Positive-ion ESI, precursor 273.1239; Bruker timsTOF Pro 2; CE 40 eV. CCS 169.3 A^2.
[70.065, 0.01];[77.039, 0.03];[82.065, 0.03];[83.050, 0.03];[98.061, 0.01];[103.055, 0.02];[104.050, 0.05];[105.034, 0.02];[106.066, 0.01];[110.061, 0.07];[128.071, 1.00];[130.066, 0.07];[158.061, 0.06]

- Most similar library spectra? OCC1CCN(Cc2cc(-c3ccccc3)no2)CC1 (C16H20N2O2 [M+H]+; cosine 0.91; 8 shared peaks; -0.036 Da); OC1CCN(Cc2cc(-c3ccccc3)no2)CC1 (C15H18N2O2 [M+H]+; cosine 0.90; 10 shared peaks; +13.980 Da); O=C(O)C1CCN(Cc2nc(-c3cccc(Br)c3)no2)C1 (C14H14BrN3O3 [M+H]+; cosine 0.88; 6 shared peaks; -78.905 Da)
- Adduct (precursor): [M+H]+
- Neutral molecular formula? C15H16N2O3
- Any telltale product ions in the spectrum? 77.039 = phenyl
- Degrees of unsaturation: 9
- Proposed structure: O=C(O)C1CCN(Cc2cc(-c3ccccc3)no2)C1
